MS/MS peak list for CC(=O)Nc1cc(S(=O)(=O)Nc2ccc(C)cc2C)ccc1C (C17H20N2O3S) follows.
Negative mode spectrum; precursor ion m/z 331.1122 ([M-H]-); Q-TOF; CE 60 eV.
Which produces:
+++, above 30% of base peak: [105.0589 [C7H7N-] / 132.0456 [C8H6NO-] / 147.0698 [C9H9NO-]]
++, 5-30%: [104.0510 [C7H6N-] / 106.0666 [C7H8N-] / 120.0822 [C8H10N-] / 129.0595 [C9H7N-] / 148.0776 [C9H10NO-]]
CCS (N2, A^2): 178.7
